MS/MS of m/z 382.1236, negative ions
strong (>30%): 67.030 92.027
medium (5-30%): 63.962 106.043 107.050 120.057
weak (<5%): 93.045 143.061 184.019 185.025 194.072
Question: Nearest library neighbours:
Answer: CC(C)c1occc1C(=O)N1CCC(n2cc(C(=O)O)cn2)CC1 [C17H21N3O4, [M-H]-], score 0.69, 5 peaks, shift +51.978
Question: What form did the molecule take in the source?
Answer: [M-H]-
Question: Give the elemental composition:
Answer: C20H21N3O3S
Question: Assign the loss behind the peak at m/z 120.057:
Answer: C14H14O3S
Question: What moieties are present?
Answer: methoxy, aniline nitrogen, sulfonamide, benzene ring, imidazole
Question: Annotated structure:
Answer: COc1cccc(CS(=O)(=O)N2CC(n3ccnc3)Cc3ccccc32)c1
Question: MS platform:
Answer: Bruker timsTOF Pro 2
Question: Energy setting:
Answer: 60 eV
Question: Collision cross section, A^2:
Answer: 183.0
